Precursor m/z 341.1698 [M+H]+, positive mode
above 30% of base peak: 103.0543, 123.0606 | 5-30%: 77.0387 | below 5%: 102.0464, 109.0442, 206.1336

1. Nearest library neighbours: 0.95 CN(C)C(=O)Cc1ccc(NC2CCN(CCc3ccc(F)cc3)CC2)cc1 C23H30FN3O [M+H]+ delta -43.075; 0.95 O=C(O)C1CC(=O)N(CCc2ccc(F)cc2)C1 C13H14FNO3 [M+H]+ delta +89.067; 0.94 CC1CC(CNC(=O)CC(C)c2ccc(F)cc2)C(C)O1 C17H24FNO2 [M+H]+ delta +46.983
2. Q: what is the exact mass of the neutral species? 340.1621
3. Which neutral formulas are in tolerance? C17H25FN2O2S (+1.3 ppm), C9H22ClFN10O (-7.5 ppm), C13H21FN8S (+9.2 ppm); 46 CHNOPSFCl formulas within 10 ppm
4. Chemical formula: C17H25FN2O2S
5. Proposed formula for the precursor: C17H26FN2O2S+
6. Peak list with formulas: 206.1336 C13H17FN+; 123.0606 C8H8F+; 103.0543 C8H7+; 77.0387 C6H5+
7. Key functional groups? sulfone; tertiary amine; benzene ring; piperidine; aryl fluoride
8. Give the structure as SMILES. C1(N2CCS(=O)(=O)CC2)CCN(CCc2ccccc2F)CC1
9. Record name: 4-{1-[2-(2-fluorophenyl)ethyl]piperidin-4-yl}-1lambda6-thiomorpholine-1,1-dione
10. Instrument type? Bruker timsTOF Pro 2
11. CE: 60 eV
12. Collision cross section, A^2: 175.4
